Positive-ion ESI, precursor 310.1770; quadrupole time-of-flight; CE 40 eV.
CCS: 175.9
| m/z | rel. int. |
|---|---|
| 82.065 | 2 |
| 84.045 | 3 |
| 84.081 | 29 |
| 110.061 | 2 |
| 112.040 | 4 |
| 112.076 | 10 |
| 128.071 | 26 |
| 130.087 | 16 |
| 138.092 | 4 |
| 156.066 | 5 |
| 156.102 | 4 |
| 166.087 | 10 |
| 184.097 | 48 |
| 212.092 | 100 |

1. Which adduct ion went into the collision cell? [M+H]+
2. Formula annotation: C15H23N3O4
3. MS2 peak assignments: 184.097 C9H14NO3+, 130.087 C6H12NO2+, 128.071 C6H10NO2+, 112.076 C6H10NO+, 84.081 C5H10N+
4. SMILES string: CC1(C(=O)O)CCN(C(=O)CCc2nc(C(C)(C)C)no2)C1
5. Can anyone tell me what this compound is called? 1-[3-(3-tert-butyl-1,2,4-oxadiazol-5-yl)propanoyl]-3-methylpyrrolidine-3-carboxylic acid
